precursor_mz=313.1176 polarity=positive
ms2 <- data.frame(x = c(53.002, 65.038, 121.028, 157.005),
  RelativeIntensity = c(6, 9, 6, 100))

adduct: [M+H]+
neutral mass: 312.1102
candidate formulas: C12H17ClN6O2 (+0.6 ppm), C12H16F4N2O3 (+2.0 ppm), C10H22ClN4O3P (-4.7 ppm), C11H21ClN2O6 (+4.8 ppm); 26 CHNOPSFCl formulas within 5 ppm
formula: C12H17ClN6O2
smiles: CCOc1cc(CNn2nnnc2N)cc(Cl)c1OCC
instrument: Orbitrap ID-X
collision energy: NCE 60%
